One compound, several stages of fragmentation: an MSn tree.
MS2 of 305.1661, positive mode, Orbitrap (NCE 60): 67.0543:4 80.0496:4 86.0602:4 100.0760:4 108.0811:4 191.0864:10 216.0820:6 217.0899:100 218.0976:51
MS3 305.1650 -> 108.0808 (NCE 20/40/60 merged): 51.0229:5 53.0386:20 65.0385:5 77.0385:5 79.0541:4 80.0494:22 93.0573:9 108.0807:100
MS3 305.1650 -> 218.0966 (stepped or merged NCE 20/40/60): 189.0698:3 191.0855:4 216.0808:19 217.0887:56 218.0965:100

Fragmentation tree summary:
C20H21N2O+ -(C13H11NO)-> C7H10N+
C20H21N2O+ -(C4H9NO)-> C16H12N+
- Ion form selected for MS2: [M+H]+
- Candidate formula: C20H20N2O
- Deduced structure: C(#CCn1c2ccccc2c2ccccc21)CN1CCOCC1
- Which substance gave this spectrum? 4-(4-carbazol-9-ylbut-2-ynyl)morpholine
